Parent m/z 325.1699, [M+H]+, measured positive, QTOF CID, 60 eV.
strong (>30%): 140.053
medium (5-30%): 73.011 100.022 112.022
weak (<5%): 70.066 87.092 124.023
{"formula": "C15H24N4O2S", "smiles": "CC(=O)N1CCN(C(=O)CNC(C)(C)c2ncc(C)s2)CC1"}
